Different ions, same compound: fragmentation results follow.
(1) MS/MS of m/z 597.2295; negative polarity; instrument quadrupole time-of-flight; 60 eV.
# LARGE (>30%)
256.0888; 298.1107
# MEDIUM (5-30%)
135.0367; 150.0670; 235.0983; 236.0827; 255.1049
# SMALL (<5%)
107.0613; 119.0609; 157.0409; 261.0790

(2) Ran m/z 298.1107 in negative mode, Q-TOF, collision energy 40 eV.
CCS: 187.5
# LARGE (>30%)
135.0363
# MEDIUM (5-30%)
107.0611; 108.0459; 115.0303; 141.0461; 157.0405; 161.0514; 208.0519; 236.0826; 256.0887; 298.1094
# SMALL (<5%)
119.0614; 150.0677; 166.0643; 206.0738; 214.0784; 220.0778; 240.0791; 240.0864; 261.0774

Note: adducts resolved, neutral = 299.1184 from 597.2295 as [2M-H]-; 299.1180 from 298.1107 as [M-H]-.
1. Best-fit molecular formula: C15H14FN5O
2. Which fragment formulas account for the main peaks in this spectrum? from the [2M-H]- precursor, 298.1107 C15H13FN5O-; 256.0888 C14H11FN3O-; 255.1049 C14H12FN4-; 150.0670 C7H8N3O-; 135.0367 C7H4FN2-
3. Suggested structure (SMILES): N#Cc1ccc(N2CCC(c3cc(O)nc(N)n3)C2)c(F)c1
4. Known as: 4-[3-(2-amino-6-hydroxypyrimidin-4-yl)pyrrolidin-1-yl]-3-fluorobenzonitrile
